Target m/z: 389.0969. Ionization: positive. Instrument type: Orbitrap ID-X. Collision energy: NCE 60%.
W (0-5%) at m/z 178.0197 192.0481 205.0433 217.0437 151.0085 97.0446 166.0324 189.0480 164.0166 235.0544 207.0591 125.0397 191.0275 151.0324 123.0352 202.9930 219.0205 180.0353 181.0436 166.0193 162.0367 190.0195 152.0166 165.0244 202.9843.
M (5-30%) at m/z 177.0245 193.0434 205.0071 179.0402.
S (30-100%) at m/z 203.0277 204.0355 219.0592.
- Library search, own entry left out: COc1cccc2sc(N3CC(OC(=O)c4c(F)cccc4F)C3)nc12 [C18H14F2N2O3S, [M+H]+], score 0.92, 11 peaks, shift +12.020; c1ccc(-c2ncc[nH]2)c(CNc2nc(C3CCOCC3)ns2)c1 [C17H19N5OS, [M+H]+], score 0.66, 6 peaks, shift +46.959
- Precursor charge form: [M+H]+
- Molecular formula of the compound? C19H17FN2O4S
- Ring/double-bond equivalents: 12
- Annotated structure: COc1cccc2sc(N3CC(OC(=O)COc4ccc(F)cc4)C3)nc12
